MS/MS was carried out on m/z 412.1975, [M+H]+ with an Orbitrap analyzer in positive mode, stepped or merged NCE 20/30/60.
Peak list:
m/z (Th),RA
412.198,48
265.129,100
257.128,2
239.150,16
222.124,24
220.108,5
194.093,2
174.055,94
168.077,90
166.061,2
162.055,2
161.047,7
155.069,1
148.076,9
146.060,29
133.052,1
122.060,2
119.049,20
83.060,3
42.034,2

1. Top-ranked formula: C21H25N5O4
2. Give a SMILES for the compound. COc1ccc2cc(C(=O)NC3CCN(c4cn(C)c(=O)n(C)c4=O)CC3)[nH]c2c1
